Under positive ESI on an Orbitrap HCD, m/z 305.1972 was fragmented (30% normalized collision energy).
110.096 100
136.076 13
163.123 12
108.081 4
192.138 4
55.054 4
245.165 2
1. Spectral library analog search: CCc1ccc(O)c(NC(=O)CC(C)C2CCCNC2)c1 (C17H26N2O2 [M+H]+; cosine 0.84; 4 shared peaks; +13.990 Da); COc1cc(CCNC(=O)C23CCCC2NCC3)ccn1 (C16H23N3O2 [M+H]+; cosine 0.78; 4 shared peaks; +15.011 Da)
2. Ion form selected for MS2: [M+H]+
3. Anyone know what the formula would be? C16H24N4O2
4. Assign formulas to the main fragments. 136.076 C8H10NO+; 110.096 C7H12N+; 108.081 C7H10N+
5. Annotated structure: COCc1cn(C2CC3CCC(C2)N3C(=O)C2CCC2)nn1
